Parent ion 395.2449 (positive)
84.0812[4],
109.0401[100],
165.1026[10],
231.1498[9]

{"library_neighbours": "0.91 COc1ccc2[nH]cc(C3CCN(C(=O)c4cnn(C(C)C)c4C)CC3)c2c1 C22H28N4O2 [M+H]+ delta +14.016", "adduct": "[M+H]+", "formula": "C23H30N4O2", "rdbe": "11", "smiles": "COc1ccc2[nH]cc(C3CCN(C(=O)c4cn(C(C)(C)C)nc4C)CC3)c2c1", "name": "3-[1-(1-tert-butyl-3-methyl-1H-pyrazole-4-carbonyl)piperidin-4-yl]-5-methoxy-1H-indole", "instrument": "Bruker timsTOF Pro 2", "collision_energy": "40 eV", "ccs": "207.2"}
